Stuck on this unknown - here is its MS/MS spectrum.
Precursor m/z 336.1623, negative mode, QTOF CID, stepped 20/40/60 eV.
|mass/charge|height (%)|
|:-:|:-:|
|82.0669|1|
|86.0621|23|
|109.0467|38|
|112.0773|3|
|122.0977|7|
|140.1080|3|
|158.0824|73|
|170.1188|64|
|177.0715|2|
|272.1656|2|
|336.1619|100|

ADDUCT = [M-H]-
NEUTRAL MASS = 337.1689
PRECURSOR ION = C18H23FNO4-
FRAGMENTS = 170.1188 C9H16NO2-, 158.0824 C7H12NO3-, 122.0977 C8H12N-, 109.0467 C7H6F-, 86.0621 C4H8NO-
FORMULA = C18H24FNO4
RDBE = 7
GROUPS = carboxylic acid, amide, benzene ring, aryl fluoride
SMILES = CC(CCc1ccccc1F)C(=O)N(CC(=O)O)C1CCOCC1
